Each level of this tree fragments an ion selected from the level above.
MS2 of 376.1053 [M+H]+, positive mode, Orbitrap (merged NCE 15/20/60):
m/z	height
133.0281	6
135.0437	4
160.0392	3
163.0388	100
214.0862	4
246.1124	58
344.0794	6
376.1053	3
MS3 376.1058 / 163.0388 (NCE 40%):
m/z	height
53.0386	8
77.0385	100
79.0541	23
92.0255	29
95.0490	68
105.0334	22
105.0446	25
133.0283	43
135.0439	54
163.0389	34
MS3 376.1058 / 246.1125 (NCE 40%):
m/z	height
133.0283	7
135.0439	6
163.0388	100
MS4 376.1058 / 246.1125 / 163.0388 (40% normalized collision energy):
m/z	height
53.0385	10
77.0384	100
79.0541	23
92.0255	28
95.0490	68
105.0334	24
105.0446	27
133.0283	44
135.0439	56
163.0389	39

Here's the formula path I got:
C18H19ClN3O4+, minus C9H12ClN3O gives C9H7O3+
C18H19ClN3O4+, minus C4H3ClN2O gives C14H16NO3+, minus C5H9N gives C9H7O3+
Formula: C18H18ClN3O4
Smiles: n1cc(Cl)cnc1OC1CCCN(C(=O)c2ccccc2C(=O)OC)C1
